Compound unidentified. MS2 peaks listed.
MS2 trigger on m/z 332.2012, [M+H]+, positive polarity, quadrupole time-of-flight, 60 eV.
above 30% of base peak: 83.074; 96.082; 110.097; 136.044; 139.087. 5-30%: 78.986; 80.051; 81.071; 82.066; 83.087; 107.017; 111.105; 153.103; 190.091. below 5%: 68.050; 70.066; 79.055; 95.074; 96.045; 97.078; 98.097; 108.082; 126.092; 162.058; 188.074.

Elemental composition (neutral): C15H29N3O3S
Which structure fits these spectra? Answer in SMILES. CS(=O)(=O)CCN1CCC(NC(=O)NC2CCCCC2)CC1
